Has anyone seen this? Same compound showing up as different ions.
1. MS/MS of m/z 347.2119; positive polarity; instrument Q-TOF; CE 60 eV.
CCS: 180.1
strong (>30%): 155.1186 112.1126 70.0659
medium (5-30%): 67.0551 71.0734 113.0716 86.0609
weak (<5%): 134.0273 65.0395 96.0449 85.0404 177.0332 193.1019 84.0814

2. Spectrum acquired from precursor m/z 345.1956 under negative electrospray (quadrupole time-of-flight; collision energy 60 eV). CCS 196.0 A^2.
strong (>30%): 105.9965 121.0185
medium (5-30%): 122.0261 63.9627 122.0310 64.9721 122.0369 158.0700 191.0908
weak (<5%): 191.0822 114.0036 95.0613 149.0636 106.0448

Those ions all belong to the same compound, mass 346.2046 from 347.2119 as [M+H]+, 346.2029 from 345.1956 as [M-H]-.
Which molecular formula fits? C15H30N4O3S. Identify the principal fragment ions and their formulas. from the [M-H]- precursor, 114.0036 C4H4NOS-; 105.9965 C2H4NO2S-; 64.9721 HO2S-; 63.9627 O2S-. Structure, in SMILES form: CC(C)NS(=O)(=O)C1CCN(C(=O)NC2CCC(N(C)C)C2)C1.
